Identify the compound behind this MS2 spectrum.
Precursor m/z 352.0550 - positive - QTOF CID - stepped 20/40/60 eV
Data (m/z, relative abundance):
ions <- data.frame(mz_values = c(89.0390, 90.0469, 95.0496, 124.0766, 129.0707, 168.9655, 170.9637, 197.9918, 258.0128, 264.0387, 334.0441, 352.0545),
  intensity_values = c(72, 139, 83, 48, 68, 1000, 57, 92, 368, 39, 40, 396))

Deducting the [M+H]+ adduct from the precursor gives 352.0550 - 1.0073 = 351.0477 Da.
The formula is C16H18BrNO3 (+2.0 ppm, RDBE 8).
Assign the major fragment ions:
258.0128 C10H13BrNO2+, loss of C6H6O
197.9918 C8H9BrN+, loss of C8H10O3
168.9655 C7H6Br+, loss of C9H13NO3
124.0766 C7H10NO+, loss of C9H9BrO2
95.0496 C6H7O+, loss of C10H12BrNO2
90.0469 C7H6+, loss of C9H13BrNO3
89.0390 C7H5+, loss of C9H14BrNO3
The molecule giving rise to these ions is O=C(O)CCN(Cc1cccc(Br)c1)C(=O)C1CC12CC2 (C16H18BrNO3).
